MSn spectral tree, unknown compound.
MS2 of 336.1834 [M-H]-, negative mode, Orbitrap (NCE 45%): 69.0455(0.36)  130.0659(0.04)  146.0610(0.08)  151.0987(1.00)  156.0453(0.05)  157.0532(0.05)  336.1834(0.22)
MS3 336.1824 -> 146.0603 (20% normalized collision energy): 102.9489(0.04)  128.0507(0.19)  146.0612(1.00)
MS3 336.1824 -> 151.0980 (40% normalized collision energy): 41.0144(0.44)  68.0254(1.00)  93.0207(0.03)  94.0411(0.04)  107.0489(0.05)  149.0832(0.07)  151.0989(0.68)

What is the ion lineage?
C19H22N5O- -(C12H11NO)-> C7H11N4-
What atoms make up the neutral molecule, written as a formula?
C19H23N5O
Molecule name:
1-[2-(4-ETHYL-4H-1,2,4-TRIAZOL-3-YL)PIPERIDIN-1-YL]-2-(1H-INDOL-3-YL)ETHAN-1-ONE
Compound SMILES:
CCn1cnnc1C1CCCCN1C(=O)Cc1c[nH]c2ccccc12
